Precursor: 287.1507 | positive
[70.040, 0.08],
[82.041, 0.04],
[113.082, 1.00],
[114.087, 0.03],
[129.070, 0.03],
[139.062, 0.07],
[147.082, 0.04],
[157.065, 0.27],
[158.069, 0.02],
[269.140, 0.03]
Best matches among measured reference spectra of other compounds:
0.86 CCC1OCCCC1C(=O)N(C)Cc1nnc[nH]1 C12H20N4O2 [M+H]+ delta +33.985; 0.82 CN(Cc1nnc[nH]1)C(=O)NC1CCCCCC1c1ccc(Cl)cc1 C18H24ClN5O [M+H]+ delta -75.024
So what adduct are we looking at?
[M+H]+
Molecular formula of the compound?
C15H18N4O2
Formula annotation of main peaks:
157.065 C11H9O+; 147.082 C10H11O+; 139.062 C5H7N4O+; 113.082 C4H9N4+; 70.040 C2H4N3+
Structural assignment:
c12ccccc1CC(O)(C(=O)N(C)Cc1nnc[nH]1)CC2
Name:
2-hydroxy-N-methyl-N-[(4H-1,2,4-triazol-3-yl)methyl]-1,2,3,4-tetrahydronaphthalene-2-carboxamide
Which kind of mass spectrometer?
Bruker timsTOF Pro 2
Which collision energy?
20 eV
Collision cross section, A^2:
163.7
